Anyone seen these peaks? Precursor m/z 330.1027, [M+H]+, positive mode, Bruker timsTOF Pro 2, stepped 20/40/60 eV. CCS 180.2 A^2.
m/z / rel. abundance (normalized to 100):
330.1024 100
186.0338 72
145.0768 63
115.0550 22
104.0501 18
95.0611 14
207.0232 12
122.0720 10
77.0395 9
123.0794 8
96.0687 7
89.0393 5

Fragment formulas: 207.0232 C9H7N2O2S+; 145.0768 C9H9N2+; 122.0720 C6H8N3+; 95.0611 C5H7N2+; 77.0395 C6H5+. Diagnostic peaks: 77.0395 = phenyl. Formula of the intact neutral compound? C15H15N5O2S. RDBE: 11. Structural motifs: aniline nitrogen, sulfonamide, benzene ring, pyrazole, pyrimidine. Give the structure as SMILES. Cc1cc(C)nc(NS(=O)(=O)c2cnn(-c3ccccc3)c2)n1.
